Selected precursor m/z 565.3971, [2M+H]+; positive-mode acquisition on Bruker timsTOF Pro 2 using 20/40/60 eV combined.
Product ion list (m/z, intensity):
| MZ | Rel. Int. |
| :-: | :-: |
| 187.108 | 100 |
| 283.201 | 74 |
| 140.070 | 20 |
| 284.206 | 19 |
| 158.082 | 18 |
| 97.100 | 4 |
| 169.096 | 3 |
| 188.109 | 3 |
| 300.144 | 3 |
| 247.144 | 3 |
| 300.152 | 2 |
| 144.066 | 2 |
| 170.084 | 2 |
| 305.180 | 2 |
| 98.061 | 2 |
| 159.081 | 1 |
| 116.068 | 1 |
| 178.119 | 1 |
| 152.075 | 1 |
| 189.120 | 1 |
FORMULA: C15H26N2O3
SMILES: CC1CCCCC1OCCNC(=O)C1CCC(=O)NC1
